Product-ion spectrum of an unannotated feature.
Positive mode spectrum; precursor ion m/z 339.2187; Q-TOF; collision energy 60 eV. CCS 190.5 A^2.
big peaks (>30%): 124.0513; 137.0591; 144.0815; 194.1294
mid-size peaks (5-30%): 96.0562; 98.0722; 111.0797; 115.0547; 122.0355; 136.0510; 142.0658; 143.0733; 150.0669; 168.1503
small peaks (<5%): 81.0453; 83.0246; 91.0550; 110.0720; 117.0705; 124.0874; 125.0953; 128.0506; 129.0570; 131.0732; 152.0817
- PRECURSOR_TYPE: [M+H]+
- Computed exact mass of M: 338.2107
- Which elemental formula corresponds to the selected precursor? C20H27N4O+
- Major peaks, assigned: 194.1294 C10H16N3O+; 144.0815 C10H10N+; 137.0591 C6H7N3O+; 124.0513 C5H6N3O+; 98.0722 C4H8N3+
- Fragment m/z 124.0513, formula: C5H6N3O+
- Assign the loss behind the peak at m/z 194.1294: C10H11N
- Empirical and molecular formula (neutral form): C20H26N4O
- Degree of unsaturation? 10
- Which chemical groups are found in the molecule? amide, benzene ring, indole, pyrazole
- SMILES: Cc1cccc2c(CC(=O)Nc3cc(CCC(C)C)nn3C)c[nH]c12
- Putative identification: 2-(7-methyl-1H-indol-3-yl)-N-[1-methyl-3-(3-methylbutyl)-1H-pyrazol-5-yl]acetamide
